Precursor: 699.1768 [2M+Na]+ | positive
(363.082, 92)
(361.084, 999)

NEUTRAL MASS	338.0936
FORMULA	C15H18N2O5S
PRECURSOR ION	C30H36N4NaO10S2+
INSTRUMENT	Bruker timsTOF Pro 2
COLLISION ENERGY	20/40/60 eV combined
CCS	265.2
